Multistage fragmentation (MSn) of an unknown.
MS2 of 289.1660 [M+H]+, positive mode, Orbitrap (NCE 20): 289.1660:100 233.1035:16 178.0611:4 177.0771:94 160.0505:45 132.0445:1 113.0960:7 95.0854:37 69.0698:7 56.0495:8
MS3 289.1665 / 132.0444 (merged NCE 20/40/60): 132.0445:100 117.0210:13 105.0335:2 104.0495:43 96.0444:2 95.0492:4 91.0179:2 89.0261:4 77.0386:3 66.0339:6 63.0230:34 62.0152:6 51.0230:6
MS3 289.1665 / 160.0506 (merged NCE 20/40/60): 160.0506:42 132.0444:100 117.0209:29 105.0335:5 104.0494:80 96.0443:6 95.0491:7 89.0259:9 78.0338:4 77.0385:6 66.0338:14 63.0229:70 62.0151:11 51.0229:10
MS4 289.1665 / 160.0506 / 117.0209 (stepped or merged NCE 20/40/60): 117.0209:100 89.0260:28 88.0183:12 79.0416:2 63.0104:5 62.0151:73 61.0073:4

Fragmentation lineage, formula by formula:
C15H21N4O2+, minus C7H15NO gives C8H6N3O+, minus CH3N2 gives C7H3NO+
What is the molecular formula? C15H20N4O2. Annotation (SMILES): Cn1nnc2cc(C(=O)NC3CCOC(C)(C)C3)ccc21.
